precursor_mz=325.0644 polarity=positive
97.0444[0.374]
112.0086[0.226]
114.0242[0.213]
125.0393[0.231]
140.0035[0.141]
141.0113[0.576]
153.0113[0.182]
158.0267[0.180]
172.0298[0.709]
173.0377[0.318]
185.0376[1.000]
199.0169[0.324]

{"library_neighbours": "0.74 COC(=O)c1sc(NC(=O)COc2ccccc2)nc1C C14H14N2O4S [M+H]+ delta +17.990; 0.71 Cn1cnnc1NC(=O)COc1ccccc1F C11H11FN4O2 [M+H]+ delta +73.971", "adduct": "[M+H]+", "neutral_mass": "324.0580", "formula": "C14H13FN2O4S", "fragments": "199.0169 C7H7N2O3S+; 185.0376 C7H9N2O2S+; 173.0377 C6H9N2O2S+; 172.0298 C6H8N2O2S+; 141.0113 C5H5N2OS+; 125.0393 C7H6FO+; 112.0086 C4H4N2S+; 97.0444 C6H6F+", "rdbe": "9", "groups": "ester; amide; methoxy; benzene ring; thiazole; aryl fluoride", "smiles": "Fc1ccccc1OCC(=O)Nc1nc(C)c(C(=O)OC)s1", "instrument": "Orbitrap ID-X", "collision_energy": "NCE 60"}
